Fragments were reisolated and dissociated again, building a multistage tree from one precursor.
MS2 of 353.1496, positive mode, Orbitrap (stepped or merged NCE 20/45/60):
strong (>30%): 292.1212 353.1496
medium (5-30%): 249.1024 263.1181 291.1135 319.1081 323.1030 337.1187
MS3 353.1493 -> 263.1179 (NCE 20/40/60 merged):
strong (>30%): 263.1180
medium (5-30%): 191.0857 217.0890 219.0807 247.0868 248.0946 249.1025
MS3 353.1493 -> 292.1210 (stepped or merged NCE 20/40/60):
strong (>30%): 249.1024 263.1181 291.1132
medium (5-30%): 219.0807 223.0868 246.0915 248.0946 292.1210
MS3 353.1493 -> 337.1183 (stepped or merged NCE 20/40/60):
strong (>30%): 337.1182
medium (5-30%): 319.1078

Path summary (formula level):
C20H21N2O4+ -(C3H6O3)-> C17H15N2O+
C20H21N2O4+ -(C2H5O2)-> C18H16N2O2+
C20H21N2O4+ -(CH4)-> C19H17N2O4+
ADDUCT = [M+H]+
FORMULA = C20H20N2O4
CLASS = Phenylpyridines
SMILES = COc1cc(-c2cc(-c3cccc(O)c3)cnc2N)cc(OC)c1OC
